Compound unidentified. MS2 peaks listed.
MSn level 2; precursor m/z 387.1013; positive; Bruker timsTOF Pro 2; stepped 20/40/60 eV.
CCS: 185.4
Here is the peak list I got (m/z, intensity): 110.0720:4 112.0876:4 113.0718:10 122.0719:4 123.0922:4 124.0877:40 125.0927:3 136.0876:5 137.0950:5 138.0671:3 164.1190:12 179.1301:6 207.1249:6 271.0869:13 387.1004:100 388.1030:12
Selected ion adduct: [M+H]+
Empirical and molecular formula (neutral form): C14H19ClN6O3S
Annotation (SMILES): Cc1cc(N2CCCC(NS(=O)(=O)c3c(Cl)cnn3C)C2=O)n(C)n1
